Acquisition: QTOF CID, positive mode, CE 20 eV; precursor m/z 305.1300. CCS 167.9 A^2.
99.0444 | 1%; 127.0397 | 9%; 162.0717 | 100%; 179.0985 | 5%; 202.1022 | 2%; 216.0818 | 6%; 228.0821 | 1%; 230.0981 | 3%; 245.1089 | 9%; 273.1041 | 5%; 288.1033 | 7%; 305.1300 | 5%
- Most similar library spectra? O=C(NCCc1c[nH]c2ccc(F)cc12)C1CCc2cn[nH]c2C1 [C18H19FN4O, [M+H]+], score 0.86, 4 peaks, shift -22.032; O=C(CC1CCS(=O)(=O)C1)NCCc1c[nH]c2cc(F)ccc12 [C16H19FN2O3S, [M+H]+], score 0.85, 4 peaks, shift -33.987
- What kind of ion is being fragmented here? [M+H]+
- Determine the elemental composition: C16H17FN2O3
- Key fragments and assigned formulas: 245.1089 C14H14FN2O+, 162.0717 C10H9FN+, 127.0397 C6H7O3+
- Structure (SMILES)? [nH]1cc(CCNC(=O)C2CC2C(=O)OC)c2cc(F)ccc12
